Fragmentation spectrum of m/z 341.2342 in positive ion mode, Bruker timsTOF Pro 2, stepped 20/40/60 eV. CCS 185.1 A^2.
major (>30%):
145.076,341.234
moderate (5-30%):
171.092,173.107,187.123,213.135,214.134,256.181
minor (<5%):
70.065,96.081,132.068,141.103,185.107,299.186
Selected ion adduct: [M+H]+. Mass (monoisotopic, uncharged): 340.2263. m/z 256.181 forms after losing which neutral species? C4H7NO. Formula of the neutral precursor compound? C20H28N4O. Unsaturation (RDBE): 9. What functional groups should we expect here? amide; tertiary amine; benzene ring; piperidine; imidazole. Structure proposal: CC(C)n1c(C2CCCN(CC(=O)NC3CC3)C2)nc2ccccc21.
